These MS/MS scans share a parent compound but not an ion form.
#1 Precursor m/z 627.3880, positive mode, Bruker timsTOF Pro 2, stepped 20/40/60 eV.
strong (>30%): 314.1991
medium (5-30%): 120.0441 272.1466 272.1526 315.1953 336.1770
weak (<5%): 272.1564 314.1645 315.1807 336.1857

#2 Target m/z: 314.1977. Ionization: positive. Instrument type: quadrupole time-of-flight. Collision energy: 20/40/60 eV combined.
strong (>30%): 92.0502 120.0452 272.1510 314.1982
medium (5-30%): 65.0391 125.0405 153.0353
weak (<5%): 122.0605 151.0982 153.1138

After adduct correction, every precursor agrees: 313.1904 from 627.3880 as [2M+H]+, 313.1904 from 314.1977 as [M+H]+.
Elemental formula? C17H23N5O
Top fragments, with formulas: from the [M+H]+ precursor, 272.1510 C14H18N5O+; 120.0452 C7H6NO+; 92.0502 C6H6N+; 65.0391 C5H5+
Annotation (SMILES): c1(C(=O)N2CCCC(c3nncn3C(C)C)C2)cccnc1C
